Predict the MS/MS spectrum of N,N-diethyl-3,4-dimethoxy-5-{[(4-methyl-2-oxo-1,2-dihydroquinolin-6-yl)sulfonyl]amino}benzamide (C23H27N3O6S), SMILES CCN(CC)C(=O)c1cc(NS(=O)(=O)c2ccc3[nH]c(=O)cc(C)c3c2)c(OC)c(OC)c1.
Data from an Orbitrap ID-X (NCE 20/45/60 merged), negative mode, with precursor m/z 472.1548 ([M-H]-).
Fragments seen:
158.0597[100]|163.0498[9]|193.0968[10]|209.0919[3]|222.0216[69]|350.1494[3]|378.1451[10]|392.1606[5]|393.1699[2]|442.1078[5]|472.1520[17]
